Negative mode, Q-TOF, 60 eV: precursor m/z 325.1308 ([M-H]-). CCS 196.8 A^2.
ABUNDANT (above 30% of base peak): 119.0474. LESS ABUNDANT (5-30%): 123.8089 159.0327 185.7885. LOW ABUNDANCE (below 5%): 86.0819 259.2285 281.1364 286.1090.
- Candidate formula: C17H18N4O3
- 2D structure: Cn1nccc1C1OCCC1NC(=O)Cc1noc2ccccc12
